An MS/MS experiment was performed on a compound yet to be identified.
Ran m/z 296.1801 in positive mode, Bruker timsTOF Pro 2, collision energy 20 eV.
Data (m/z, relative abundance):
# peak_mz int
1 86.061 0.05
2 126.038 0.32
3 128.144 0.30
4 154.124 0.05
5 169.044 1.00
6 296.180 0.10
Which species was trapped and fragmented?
[M+H]+
Give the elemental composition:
C15H25N3OS
Molecular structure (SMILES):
CCc1nc(CNC(=O)N(CC2CCC2)C(C)C)cs1
Putative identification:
3-(cyclobutylmethyl)-1-[(2-ethyl-1,3-thiazol-4-yl)methyl]-3-(propan-2-yl)urea
